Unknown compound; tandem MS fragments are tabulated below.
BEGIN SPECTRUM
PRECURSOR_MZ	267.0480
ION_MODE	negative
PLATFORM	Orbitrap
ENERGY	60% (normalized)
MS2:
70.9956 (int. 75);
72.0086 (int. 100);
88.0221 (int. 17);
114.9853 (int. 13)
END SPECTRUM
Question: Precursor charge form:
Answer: [M-H]-
Question: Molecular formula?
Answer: C8H16N2O4S2
Question: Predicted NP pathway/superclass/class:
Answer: Amino acids and Peptides / Small peptides
Question: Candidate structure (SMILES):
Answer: NC(CCSSCCC(N)C(=O)O)C(=O)O
